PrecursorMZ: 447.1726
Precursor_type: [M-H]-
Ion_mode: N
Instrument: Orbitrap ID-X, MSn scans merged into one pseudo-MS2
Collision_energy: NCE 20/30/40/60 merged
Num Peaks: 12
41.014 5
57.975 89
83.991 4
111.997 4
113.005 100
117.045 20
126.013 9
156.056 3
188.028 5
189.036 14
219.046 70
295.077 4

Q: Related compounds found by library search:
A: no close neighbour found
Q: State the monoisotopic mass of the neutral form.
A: 448.1794
Q: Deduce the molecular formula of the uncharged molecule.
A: C22H24N8OS
Q: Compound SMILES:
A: CN(C)c1nc(N)nc(CSc2nnc(CCc3ccccc3O)n2-c2ccccc2)n1
